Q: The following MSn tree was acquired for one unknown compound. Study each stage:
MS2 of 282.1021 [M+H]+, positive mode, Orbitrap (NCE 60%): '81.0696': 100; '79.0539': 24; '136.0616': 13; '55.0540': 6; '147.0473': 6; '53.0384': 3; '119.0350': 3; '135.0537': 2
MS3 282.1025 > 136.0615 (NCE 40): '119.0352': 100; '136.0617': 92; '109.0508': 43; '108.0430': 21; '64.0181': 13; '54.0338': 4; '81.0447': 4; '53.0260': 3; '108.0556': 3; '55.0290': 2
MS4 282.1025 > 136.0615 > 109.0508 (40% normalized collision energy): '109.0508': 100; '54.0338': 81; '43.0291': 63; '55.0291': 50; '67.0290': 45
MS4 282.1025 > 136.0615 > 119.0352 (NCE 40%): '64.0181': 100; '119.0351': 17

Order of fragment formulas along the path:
C11H16N5O2S+ -(C6H10O2S)-> C5H6N5+ -(CHN)-> C4H5N4+
C11H16N5O2S+ -(C6H10O2S)-> C5H6N5+ -(H3N)-> C5H3N4+
formula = C11H15N5O2S
smiles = O=S1(=O)CCC(CNc2ncnc3[nH]ncc23)CC1
